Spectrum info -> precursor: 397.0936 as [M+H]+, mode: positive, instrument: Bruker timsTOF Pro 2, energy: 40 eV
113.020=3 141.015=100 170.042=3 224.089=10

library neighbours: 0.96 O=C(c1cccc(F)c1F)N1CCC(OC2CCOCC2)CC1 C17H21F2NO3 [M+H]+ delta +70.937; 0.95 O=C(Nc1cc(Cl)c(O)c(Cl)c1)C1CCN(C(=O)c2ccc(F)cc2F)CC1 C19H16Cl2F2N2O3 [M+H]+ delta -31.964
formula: C19H16ClF3N2O2
fragments: 224.089 C12H12F2NO+, 170.042 C8H6F2NO+
smiles: O=C(Nc1ccc(F)cc1Cl)C1CCN(C(=O)c2ccc(F)cc2F)CC1
name: N-(2-chloro-4-fluorophenyl)-1-(2,4-difluorobenzoyl)piperidine-4-carboxamide
